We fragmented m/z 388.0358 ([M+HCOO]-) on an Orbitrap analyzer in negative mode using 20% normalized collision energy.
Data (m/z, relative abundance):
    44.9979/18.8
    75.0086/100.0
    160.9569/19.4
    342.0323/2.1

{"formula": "C15H15Cl2NO4", "smiles": "Cc1ccc(C(O)CNC(=O)COc2ccc(Cl)cc2Cl)o1"}
